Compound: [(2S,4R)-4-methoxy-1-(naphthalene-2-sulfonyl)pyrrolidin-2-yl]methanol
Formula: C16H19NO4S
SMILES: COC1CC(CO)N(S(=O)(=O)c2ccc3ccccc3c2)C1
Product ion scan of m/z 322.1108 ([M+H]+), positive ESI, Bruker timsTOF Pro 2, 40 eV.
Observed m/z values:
**>30%** 127.0550 [C10H7+]
**5-30%** 82.0663 [C5H8N+],155.0612
**<5%** 175.0222 [C10H7OS+],100.0768 [C5H10NO+],80.0508 [C5H6N+],145.0660,191.0169 [C10H7O2S+]
